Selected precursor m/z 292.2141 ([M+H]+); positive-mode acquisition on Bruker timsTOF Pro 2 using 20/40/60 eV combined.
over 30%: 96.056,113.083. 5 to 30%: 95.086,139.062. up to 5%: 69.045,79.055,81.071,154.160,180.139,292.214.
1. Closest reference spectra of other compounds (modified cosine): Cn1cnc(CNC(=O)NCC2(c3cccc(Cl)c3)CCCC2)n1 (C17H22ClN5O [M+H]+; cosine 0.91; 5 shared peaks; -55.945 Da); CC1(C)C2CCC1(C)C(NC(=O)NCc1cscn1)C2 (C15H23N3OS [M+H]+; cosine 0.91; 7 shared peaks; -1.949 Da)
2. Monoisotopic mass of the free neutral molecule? 291.2059
3. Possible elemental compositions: C12H26FN5O2 (-0.8 ppm), C15H25N5O (+3.1 ppm), C15H33NS2 (+4.7 ppm); 7 CHNOPSFCl formulas within 10 ppm
4. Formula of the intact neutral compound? C15H25N5O
5. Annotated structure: Cn1cnc(CNC(=O)NCC2CC2C2CCCCC2)n1
